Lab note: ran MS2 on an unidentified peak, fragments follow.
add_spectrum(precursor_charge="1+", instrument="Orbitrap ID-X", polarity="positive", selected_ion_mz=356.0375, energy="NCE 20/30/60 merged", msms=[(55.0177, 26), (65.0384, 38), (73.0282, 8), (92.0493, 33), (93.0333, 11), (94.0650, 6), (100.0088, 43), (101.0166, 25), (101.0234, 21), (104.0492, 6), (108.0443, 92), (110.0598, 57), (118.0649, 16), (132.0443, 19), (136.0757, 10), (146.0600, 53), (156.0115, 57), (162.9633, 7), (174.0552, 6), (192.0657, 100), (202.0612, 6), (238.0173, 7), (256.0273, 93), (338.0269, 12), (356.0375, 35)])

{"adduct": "[M+H]+", "formula": "C13H13N3O5S2", "groups": "carboxylic acid; amide; aniline nitrogen; sulfonamide; benzene ring; thiazole", "smiles": "O=C(O)CCC(=O)Nc1ccc(S(=O)(=O)Nc2nccs2)cc1", "name": "succinylsulfathiazole"}
